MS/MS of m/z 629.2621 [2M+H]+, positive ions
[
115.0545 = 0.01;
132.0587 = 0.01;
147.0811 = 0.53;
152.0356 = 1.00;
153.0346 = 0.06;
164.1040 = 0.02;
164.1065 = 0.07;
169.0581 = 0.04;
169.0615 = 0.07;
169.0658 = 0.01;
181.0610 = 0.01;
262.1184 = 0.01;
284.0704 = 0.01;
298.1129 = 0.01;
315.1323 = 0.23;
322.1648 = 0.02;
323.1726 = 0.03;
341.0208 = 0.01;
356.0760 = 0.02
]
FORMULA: C17H18N2O4
FRAGMENTS: 315.1323 C17H19N2O4+, 169.0615 C7H9N2O3+, 164.1065 C10H14NO+, 152.0356 C7H6NO3+, 147.0811 C10H11O+
SMILES: c1ccc(OC)cc1C1CC1NC(=O)c1c[nH]c(=O)cc1OC
INSTRUMENT: Bruker timsTOF Pro 2
COLLISION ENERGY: 40 eV
CCS: 241.2
